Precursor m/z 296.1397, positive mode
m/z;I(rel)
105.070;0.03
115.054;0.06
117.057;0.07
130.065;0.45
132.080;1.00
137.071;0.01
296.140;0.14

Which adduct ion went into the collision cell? [M+H]+
Possible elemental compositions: C17H17N3O2 (+1.2 ppm), C12H20F3N3S (-2.0 ppm), C14H21ClF3N (+3.3 ppm); 12 CHNOPSFCl formulas within 5 ppm
Molecular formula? C17H17N3O2
Can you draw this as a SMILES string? NC(=O)c1ccc(NC(=O)C2Cc3ccccc3CN2)cc1
Which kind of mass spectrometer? Orbitrap ID-X
Energy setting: merged NCE 15/20/30/60
